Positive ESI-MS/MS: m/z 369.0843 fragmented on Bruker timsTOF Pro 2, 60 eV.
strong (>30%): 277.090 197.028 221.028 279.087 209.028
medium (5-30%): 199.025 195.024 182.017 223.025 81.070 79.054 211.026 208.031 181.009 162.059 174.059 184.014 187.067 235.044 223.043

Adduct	[M+H]+
Neutral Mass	368.0762
Fragments	277.090 C15H15ClFN2+; 221.028 C11H7ClFN2+; 197.028 C9H7ClFN2+
Formula	C17H18ClFN2O2S
Rdbe	9
Groups	aniline nitrogen; benzene ring; pyridine; piperidine; aryl fluoride; aryl chloride
Smiles	O=S1(=O)CCC2(CCCN(c3ccnc4cc(F)c(Cl)cc34)C2)C1
Name	7-(6-chloro-7-fluoroquinolin-4-yl)-2lambda6-thia-7-azaspiro[4.5]decane-2,2-dione
